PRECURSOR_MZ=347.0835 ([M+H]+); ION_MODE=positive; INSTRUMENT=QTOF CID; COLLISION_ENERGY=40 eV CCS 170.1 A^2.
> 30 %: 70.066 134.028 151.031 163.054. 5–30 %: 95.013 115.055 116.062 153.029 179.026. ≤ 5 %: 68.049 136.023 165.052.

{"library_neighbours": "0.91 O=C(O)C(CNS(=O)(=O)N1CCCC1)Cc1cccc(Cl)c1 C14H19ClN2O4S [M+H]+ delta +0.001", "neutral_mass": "346.0754", "formula": "C14H19ClN2O4S", "precursor_ion": "C14H20ClN2O4S+", "fragments": "179.026 C10H8ClO+; 151.031 C9H8Cl+; 134.028 C4H8NO2S+; 116.062 C9H8+; 115.055 C9H7+; 70.066 C4H8N+; 68.049 C4H6N+", "diagnostic_ions": "70.066 = pyrrolinium (proline/pyrrolidine immonium)", "groups": "carboxylic acid, sulfonamide, benzene ring, pyrrolidine, aryl chloride", "smiles": "O=C(O)C(CNS(=O)(=O)N1CCCC1)Cc1ccc(Cl)cc1"}
